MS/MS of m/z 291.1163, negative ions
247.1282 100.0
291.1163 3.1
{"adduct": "[M-H]-", "neutral_mass": "292.1245", "candidate_formulas": "C15H20N2O2S (-3.3 ppm), C9H18FN6O2P (+7.8 ppm), C18H16N2O2 (+8.2 ppm); 32 CHNOPSFCl formulas within 10 ppm", "formula": "C15H20N2O2S", "smiles": "c1sc(CN2CC(C3CC3)CC2C2CC2)nc1C(=O)O", "instrument": "Bruker timsTOF Pro 2", "collision_energy": "20/40/60 eV combined", "ccs": "176.6"}
